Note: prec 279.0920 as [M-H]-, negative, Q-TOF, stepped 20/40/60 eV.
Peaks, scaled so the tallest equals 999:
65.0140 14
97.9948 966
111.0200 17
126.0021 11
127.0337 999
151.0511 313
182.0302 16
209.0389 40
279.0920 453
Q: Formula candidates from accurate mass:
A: C12H16N4O2S (-0.4 ppm), C7H17ClN8S (+2.6 ppm), C11H21ClN2O2S (-7.0 ppm), C8H12N10S (+9.2 ppm); 31 CHNOPSFCl formulas within 10 ppm
Q: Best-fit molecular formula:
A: C12H16N4O2S
Q: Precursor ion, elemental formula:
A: C12H15N4O2S-
Q: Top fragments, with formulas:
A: 151.0511 C7H7N2O2-; 127.0337 C5H7N2S-; 97.9948 C3H2N2S-
Q: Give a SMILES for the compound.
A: CCNc1ncc(C(=O)N2CC3CC2(C(N)=O)C3)s1
